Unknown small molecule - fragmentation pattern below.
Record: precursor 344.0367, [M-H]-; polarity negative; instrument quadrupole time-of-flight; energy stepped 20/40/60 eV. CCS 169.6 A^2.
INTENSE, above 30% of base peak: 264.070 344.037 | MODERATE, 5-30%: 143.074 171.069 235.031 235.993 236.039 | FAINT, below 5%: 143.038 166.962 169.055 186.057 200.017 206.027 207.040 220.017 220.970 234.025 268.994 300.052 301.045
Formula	C14H16ClNO5S
Groups	carboxylic acid, amide, benzene ring, pyrrolidine, aryl chloride
Smiles	CCS(=O)(=O)c1ccc(Cl)c(C(=O)N2CCCC2C(=O)O)c1
